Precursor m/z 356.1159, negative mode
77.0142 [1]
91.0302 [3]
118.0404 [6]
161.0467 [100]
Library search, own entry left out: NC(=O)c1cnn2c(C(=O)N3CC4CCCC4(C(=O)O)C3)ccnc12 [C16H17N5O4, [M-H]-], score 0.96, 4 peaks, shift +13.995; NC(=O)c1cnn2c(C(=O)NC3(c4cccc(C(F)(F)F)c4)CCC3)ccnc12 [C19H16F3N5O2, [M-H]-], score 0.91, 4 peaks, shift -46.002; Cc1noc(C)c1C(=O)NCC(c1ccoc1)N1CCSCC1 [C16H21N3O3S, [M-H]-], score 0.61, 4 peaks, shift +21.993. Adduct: [M-H]-. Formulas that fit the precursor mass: C20H15N5O2 (+1.7 ppm), C15H21FN3O4P (-6.1 ppm), C25H15N3 (-9.6 ppm); 73 CHNOPSFCl formulas within 10 ppm. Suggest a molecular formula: C20H15N5O2. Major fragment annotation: 161.0467 C7H5N4O-, 118.0404 C6H4N3-. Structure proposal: NC(=O)c1cnn2c(C(=O)Nc3ccccc3-c3ccccc3)ccnc12. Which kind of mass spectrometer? Bruker timsTOF Pro 2. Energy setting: stepped 20/40/60 eV. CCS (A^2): 186.9.
